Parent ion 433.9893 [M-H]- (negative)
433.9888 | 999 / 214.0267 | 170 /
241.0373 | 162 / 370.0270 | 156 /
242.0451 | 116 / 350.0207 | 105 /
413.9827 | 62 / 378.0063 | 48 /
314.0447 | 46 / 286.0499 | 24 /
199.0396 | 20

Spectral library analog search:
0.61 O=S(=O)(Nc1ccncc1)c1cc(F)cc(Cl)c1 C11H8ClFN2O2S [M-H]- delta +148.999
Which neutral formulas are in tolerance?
C11H15ClNO13P (-0.9 ppm), C15H16Cl2N3O4PS (-2.4 ppm), C19H11ClFNO6S (-3.2 ppm); 146 CHNOPSFCl formulas within 5 ppm
From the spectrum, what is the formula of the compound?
C19H11ClFNO6S
Precursor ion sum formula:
C19H10ClFNO6S-
List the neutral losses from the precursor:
FH (hydrogen fluoride) to 413.9827
Double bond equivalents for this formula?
14
What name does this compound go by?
PGAM1-IN-1
Inferred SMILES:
c1(F)c(Cl)cccc1S(=O)(=O)Nc1cc(O)c2c(=O)c3c(O)cccc3oc2c1
Instrument:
Orbitrap ID-X, MSn scans merged into one pseudo-MS2
CE:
merged NCE 20/40/45/60
